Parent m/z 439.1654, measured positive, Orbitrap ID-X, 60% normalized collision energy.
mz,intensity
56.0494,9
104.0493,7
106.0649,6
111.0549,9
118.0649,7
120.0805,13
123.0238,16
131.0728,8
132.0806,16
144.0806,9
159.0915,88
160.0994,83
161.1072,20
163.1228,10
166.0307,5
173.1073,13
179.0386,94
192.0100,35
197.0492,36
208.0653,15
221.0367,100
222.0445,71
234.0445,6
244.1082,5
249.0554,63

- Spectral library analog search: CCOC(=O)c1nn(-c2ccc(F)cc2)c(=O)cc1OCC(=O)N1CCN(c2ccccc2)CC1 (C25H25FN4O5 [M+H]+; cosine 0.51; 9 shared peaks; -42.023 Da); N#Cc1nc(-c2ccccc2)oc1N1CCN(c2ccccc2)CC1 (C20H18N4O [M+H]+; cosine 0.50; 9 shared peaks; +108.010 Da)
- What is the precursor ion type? [M+H]+
- Top-ranked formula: C20H22N8O2S
- Give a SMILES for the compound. CN(C)c1nc2ncn3c(=O)n(CC(=O)N4CCN(c5ccccc5)CC4)nc3c2s1
